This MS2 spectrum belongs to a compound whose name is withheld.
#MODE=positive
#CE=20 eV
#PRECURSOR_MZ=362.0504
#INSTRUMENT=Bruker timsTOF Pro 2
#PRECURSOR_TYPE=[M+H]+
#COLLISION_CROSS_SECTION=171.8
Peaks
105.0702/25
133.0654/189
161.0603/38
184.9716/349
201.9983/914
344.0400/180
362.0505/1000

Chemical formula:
C16H16BrN3O2
Compound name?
N-[1-(5-bromopyrimidin-2-yl)ethyl]-3,4-dihydro-2H-1-benzopyran-3-carboxamide
What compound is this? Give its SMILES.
CC(NC(=O)C1COc2ccccc2C1)c1ncc(Br)cn1
